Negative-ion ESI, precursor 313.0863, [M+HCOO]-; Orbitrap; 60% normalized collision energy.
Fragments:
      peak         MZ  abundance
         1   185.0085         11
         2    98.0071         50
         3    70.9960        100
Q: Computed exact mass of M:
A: 268.0882
Q: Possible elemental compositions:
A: C12H16N2O3S (-0.2 ppm), C20H12O (-2.7 ppm), C7H17ClN6OS (+2.9 ppm); 13 CHNOPSFCl formulas within 5 ppm
Q: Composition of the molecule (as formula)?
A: C12H16N2O3S
Q: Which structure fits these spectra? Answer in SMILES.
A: Cc1ncsc1C(=O)N1CCC(CC(=O)O)CC1
